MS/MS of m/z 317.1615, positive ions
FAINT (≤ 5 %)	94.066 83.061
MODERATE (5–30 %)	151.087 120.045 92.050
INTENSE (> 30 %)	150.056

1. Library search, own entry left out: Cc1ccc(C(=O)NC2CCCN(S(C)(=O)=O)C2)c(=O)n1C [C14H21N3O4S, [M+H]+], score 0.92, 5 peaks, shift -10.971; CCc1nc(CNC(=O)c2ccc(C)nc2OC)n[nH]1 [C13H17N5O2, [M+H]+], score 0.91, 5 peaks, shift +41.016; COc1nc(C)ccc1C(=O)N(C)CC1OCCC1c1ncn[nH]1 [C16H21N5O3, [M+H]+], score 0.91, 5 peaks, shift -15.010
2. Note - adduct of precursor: [M+H]+
3. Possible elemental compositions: C16H20N4O3 (+2.2 ppm), C16H28O2S2 (+3.6 ppm), C10H21N8O2P (+5.4 ppm), C11H26FN2O5P (-6.7 ppm), C9H17FN10O2 (+7.0 ppm); 36 CHNOPSFCl formulas within 10 ppm
4. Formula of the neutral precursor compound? C16H20N4O3
5. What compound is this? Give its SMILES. COc1nc(C)ccc1C(=O)NC1CCOC1c1ccnn1C
6. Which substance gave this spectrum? 2-methoxy-6-methyl-N-[(2S,3S)-2-(1-methyl-1H-pyrazol-5-yl)oxolan-3-yl]pyridine-3-carboxamide
7. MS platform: Bruker timsTOF Pro 2
8. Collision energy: 40 eV
9. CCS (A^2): 178.1
